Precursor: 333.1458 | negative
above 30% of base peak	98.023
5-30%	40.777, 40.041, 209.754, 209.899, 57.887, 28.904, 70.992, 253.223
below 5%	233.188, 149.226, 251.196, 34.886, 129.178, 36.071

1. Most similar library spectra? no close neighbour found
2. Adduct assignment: [M-H]-
3. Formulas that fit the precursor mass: C17H22N2O5 (+0.6 ppm), C12H25F3N2O3S (-2.2 ppm), C18H18N6O (-3.4 ppm), C20H21F3O (-4.1 ppm), C15H27O6P (-4.3 ppm); 50 CHNOPSFCl formulas within 10 ppm
4. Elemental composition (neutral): C17H22N2O5
5. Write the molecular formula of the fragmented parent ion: C17H21N2O5-
6. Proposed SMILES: COc1ccc(CNC(=O)C2CC(=O)N(C(C)C)C2)cc1C(=O)O
7. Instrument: Bruker timsTOF Pro 2
8. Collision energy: 60 eV
9. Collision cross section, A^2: 190.3
